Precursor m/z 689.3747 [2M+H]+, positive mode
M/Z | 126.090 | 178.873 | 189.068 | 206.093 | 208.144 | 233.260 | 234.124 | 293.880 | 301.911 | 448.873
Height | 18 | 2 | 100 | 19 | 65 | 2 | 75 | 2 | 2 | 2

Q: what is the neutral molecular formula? C18H24N4O3. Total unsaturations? 9. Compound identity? (2S,3S)-1-ethyl-N-[2-(furan-2-yl)ethyl]-2-(1-methyl-1H-pyrazol-5-yl)-6-oxopiperidine-3-carboxamide. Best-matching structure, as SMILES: CCN1C(=O)CCC(C(=O)NCCc2ccco2)C1c1ccnn1C. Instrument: Bruker timsTOF Pro 2. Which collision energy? 60 eV. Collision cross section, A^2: 271.7.
